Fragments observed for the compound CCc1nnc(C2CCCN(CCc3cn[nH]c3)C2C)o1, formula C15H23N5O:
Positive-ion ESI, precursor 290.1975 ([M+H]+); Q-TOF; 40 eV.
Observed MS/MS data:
196.1452|7 "C10H18N3O+"; 179.1188|6 "C10H15N2O+"
153.1032|100 "C8H13N2O+"; 140.1189|8 "C7H14N3+"
95.0607|63 "C5H7N2+"
